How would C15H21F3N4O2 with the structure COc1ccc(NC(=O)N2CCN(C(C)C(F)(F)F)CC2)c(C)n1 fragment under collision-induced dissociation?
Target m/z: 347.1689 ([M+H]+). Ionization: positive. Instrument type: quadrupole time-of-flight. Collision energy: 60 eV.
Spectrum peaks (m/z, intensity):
strong, > 30 %: 105.045 / 122.048 / 133.040 / 150.043 / 165.067
medium, 5–30 %: 78.034 / 94.053 / 121.040
weak, ≤ 5 %: 90.034
